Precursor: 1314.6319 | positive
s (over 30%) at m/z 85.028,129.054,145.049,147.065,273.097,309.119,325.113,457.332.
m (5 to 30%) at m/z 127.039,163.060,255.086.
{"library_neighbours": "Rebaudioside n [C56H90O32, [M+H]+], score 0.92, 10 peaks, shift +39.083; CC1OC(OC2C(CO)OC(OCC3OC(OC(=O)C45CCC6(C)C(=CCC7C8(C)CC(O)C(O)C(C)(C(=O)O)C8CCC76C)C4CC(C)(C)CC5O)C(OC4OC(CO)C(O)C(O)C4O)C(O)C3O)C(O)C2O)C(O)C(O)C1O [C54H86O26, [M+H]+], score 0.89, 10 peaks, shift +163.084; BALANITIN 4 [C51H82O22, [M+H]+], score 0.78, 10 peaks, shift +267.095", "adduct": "[M+NH4]+", "formula": "C60H96O30", "precursor_ion": "C60H100NO30+", "fragments": "309.119 C12H21O9+; 147.065 C6H11O4+; 145.049 C6H9O4+; 129.054 C6H9O3+; 85.028 C4H5O2+", "class": "Terpene glycosides", "smiles": "OCC1OC(OC2C(O)CC3(C)C(CCC4(C)C3CC=C3C5CC(C)(C)CCC5(C(=O)OC5OC(COC6OC(CO)C(OC7OC(C)C(O)C(O)C7O)C(O)C6O)C(O)C(O)C5OC5OC(CO)C(O)C(O)C5O)CCC34C)C2(C)C(=O)O)C(O)C(O)C1O", "instrument": "Orbitrap ID-X", "collision_energy": "20% (normalized)"}
